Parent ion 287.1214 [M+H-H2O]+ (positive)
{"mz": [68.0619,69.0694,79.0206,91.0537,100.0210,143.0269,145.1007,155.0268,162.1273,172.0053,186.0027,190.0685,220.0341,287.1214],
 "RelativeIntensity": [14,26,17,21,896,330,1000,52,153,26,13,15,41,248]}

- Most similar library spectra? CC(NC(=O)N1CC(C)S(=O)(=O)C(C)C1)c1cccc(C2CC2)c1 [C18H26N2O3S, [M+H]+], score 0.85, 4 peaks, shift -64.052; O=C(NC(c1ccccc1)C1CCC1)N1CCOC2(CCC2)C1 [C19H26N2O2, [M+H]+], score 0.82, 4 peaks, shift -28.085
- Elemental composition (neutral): C16H20N2O2S
- Peak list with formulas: 162.1273 C11H16N+, 155.0268 C6H7N2OS+, 145.1007 C11H13+, 143.0269 C5H7N2OS+, 100.0210 C4H6NS+
- Substructures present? alcohol, urea, benzene ring, thiophene
- Output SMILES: N(C(=O)NCC(C)(O)CCc1ccccc1)c1cccs1
- Instrument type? Orbitrap ID-X
- Collision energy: NCE 20%
